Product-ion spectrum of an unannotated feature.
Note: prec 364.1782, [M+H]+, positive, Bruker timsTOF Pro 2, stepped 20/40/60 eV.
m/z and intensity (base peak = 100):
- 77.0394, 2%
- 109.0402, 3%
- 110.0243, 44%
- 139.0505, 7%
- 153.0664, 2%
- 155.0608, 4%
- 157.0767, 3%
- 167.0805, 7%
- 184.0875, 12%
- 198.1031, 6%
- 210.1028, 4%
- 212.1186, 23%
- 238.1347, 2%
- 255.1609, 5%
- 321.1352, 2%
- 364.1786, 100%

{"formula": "C20H21N5O2", "groups": "amide; aniline nitrogen; benzene ring", "smiles": "Cc1ocnc1C(=O)N1CCCN(c2ccc(-c3ccccc3)nn2)CC1"}
